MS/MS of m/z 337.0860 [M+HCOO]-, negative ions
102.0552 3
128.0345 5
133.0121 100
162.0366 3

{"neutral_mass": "292.0882", "formula": "C14H16N2O3S", "fragments": "133.0121 C8H5S-; 128.0345 C5H6NO3-", "name": "rac-1-[(1-benzothiophen-2-yl)methyl]-3-[(3R,4R)-4-hydroxyoxolan-3-yl]urea", "smiles": "O=C(NCc1cc2ccccc2s1)NC1COCC1O", "instrument": "Bruker timsTOF Pro 2", "collision_energy": "60 eV", "ccs": "242.7"}
